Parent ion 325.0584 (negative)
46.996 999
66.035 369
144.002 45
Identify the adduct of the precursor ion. [M-H]-
Formula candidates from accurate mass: C15H16ClFN2OS (+0.3 ppm), C8H15F4N2O5P (+0.6 ppm), C15H18O4S2 (+3.1 ppm); 45 CHNOPSFCl formulas within 5 ppm
MolecularFormula: C15H16ClFN2OS
Give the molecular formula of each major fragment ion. 144.002 C6H4ClFN-; 66.035 C4H4N-; 46.996 CH3S-
Putative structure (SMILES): C(CSC)C(C(=O)Nc1ccc(F)c(Cl)c1)n1cccc1
Instrument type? Orbitrap ID-X
CE: NCE 60%
